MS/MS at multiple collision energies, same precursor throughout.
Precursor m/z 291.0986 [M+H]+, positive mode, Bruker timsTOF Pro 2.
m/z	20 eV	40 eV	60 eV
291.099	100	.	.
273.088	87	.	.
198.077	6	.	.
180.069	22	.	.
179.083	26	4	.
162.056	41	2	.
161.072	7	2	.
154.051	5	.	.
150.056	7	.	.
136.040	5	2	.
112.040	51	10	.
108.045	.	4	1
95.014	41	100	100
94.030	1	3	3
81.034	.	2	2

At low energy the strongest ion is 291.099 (C14H15N2O5+), but at high energy 95.014 (C5H3O2+) outgrows it.
Question: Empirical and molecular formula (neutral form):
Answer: C14H14N2O5
Question: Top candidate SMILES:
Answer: O=C(NC1COCC1NC(=O)c1ccco1)c1ccco1
Question: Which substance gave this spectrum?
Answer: N-[(3R,4S)-4-(furan-2-amido)oxolan-3-yl]furan-2-carboxamide
